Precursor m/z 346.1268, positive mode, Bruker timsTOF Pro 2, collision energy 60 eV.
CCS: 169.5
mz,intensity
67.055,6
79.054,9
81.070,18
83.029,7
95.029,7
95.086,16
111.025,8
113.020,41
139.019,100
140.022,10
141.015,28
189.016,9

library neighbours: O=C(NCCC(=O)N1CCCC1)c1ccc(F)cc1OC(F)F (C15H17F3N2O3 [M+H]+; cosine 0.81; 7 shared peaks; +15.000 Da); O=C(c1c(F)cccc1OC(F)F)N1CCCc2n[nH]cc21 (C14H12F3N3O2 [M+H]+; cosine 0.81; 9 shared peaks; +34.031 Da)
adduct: [M+H]+
formula: C16H18F3NO4
fragments: 141.015 C7H3F2O+, 139.019 C7H4FO2+, 113.020 C6H3F2+
smiles: O=C(O)CCC1CCCN(C(=O)c2ccc(F)cc2OC(F)F)C1
